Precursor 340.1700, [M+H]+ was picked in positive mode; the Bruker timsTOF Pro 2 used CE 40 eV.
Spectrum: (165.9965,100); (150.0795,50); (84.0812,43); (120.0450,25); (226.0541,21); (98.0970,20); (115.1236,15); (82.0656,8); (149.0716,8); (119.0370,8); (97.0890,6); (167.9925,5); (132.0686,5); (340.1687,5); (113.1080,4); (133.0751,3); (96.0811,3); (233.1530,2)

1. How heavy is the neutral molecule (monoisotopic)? 339.1617
2. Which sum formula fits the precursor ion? C16H26N3O3S+
3. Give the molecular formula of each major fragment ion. 226.0541 C10H12NO3S+; 165.9965 C7H4NO2S+; 150.0795 C8H10N2O+; 120.0450 C7H6NO+; 115.1236 C6H15N2+; 98.0970 C6H12N+; 84.0812 C5H10N+; 82.0656 C5H8N+
4. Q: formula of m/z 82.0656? C5H8N+
5. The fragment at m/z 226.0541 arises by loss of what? C6H14N2
6. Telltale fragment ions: 84.0812 = tetrahydropyridinium (piperidine type)
7. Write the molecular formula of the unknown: C16H25N3O3S
8. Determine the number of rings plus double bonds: 6
9. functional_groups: amide, secondary amine, aniline nitrogen, sulfonamide, benzene ring, piperidine
10. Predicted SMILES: CCCS(=O)(=O)Nc1ccccc1C(=O)NCC1CCCNC1
